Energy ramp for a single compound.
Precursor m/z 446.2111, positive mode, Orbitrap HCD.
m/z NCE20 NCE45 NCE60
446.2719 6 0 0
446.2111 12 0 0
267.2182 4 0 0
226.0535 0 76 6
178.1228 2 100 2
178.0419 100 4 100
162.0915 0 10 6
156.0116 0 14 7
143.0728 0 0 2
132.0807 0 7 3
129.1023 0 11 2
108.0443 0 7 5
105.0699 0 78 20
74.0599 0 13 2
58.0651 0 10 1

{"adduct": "[M+H]+", "fragments": "226.0535 C10H12NO3S+, 178.1228 C11H16NO+, 162.0915 C10H12NO+, 156.0116 C6H6NO2S+, 129.1023 C6H13N2O+, 105.0699 C8H9+, 74.0599 C3H8NO+, 58.0651 C3H8N+", "formula": "C23H31N3O4S", "smiles": "CC(C)C(=O)Nc1ccc(S(=O)(=O)NCCCN2CCOC(c3ccccc3)C2)cc1"}
